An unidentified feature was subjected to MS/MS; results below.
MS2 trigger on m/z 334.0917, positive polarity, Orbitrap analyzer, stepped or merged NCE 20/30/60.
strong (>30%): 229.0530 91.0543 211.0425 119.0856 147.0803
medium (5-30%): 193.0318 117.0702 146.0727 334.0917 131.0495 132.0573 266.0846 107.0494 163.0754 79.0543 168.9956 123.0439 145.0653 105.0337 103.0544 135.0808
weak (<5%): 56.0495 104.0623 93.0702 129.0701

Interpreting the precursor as [M+H]+ gives M = 334.0917 - 1.0073, i.e. 333.0844 Da.
Searched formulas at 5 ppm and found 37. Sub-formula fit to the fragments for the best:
C14H17F2NO4S -0.6 ppm, 100%
C10H16FN7OS2 +0.7 ppm, 99%
C12H11F4N5O2 -1.4 ppm, 99%
C17H16FNO3S +2.8 ppm, 100%
Fragment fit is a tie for C14H17F2NO4S and C17H16FNO3S. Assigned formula C14H17F2NO4S (-0.6 ppm, RDBE 6).
Going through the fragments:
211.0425 C10H11O3S+, loss of C4H7F2NO
193.0318 C10H9O2S+, loss of C4H9F2NO2
147.0803 C10H11O+, loss of C4H7F2NO3S
119.0856 C9H11+, loss of C5H7F2NO4S
91.0543 C7H7+, loss of C7H11F2NO4S; benzyl/tropylium
Assign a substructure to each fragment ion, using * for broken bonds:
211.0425 *S(=O)(=O)c1cccc2c1OC(C)(C)C2
147.0803 *c1cccc2c1OC(C)(C)C2
The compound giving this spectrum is 3-(difluoromethoxy)-1-[(2,2-dimethyl-2,3-dihydro-1-benzofuran-7-yl)sulfonyl]azetidine, C14H17F2NO4S, SMILES CC1(C)Cc2cccc(S(=O)(=O)N3CC(OC(F)F)C3)c2O1.
